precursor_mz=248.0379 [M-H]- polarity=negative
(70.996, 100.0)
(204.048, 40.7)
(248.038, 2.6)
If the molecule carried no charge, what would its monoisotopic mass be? 249.0460
Formula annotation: C12H11NO3S
Assign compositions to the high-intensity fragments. 204.048 C11H10NOS-
Structure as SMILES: COc1ccc(-c2nc(C)c(C(=O)O)s2)cc1
Which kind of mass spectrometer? Orbitrap ID-X, MSn scans merged into one pseudo-MS2
Collision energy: NCE 15/20/40/60 merged
